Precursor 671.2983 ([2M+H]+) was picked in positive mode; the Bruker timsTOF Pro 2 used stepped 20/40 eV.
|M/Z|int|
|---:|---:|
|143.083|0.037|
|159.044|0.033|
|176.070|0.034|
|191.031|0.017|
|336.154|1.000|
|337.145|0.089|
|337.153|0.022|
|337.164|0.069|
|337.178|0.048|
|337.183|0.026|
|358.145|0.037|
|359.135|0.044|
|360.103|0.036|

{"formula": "C17H19F2N3O2", "groups": "amide; alcohol; benzene ring; pyrazole", "name": "5-(difluoromethyl)-1-methyl-N-[(1r,3r)-3-(hydroxymethyl)-3-phenylcyclobutyl]-1H-pyrazole-3-carboxamide", "smiles": "Cn1nc(C(=O)NC2CC(CO)(c3ccccc3)C2)cc1C(F)F"}
